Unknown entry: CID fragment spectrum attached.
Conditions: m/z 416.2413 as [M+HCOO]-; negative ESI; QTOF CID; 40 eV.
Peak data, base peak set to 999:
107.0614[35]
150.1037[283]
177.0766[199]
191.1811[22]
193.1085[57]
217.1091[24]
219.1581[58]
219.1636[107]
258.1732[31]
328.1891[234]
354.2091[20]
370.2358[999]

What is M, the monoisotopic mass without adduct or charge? 371.2434
Ion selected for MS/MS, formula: C20H30N7O3-
What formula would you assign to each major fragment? 370.2358 C19H28N7O-; 328.1891 C16H22N7O-; 150.1037 C8H12N3-
Give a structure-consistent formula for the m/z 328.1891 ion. C16H22N7O-
Which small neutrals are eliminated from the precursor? CH2O2 (formic acid from the adduct) to 370.2358, C4H8O2 (C4H8O2) to 328.1891
Chemical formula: C19H29N7O
How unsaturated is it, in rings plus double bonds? 9
What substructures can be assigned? amide, aniline nitrogen, piperazine, pyrazole, pyrimidine
Connectivity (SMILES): C(C)(C)n1ncc(C(=O)N2CCN(c3cc(C)nc(C(C)C)n3)CC2)c1N
